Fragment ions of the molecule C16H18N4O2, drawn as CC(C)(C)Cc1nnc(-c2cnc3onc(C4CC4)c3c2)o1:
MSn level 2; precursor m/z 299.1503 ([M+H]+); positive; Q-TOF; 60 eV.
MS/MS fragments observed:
77.039 ... 30, 91.029 ... 31 [C5H3N2+], 104.050 ... 100, 105.034 ... 59, 106.041 ... 41, 119.025 ... 36 [C6H3N2O+], 129.045 ... 78 [C8H5N2+], 130.053 ... 37 [C8H6N2+], 131.061 ... 27 [C8H7N2+], 132.044 ... 91, 133.051 ... 24, 141.045 ... 25 [C9H5N2+], 147.020 ... 79, 156.055 ... 32, 159.056 ... 42 [C9H7N2O+], 160.039 ... 21, 168.055 ... 18, 170.035 ... 20, 184.051 ... 57, 186.067 ... 22
Ion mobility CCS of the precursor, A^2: 179.2
